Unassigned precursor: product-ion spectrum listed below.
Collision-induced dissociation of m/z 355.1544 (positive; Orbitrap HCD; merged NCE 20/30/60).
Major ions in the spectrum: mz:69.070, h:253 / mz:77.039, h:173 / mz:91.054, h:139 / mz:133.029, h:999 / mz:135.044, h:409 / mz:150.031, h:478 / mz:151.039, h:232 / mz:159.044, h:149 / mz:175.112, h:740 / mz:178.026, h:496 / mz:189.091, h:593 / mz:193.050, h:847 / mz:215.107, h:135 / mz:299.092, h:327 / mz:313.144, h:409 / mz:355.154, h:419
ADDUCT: [M+H]+
FORMULA: C21H22O5
SMILES: COc1c(C=CC(=O)c2ccc(O)c(CC=C(C)C)c2)ccc(O)c1O
NAME: Licochalcone D
REPORTED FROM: Glycyrrhiza inflata
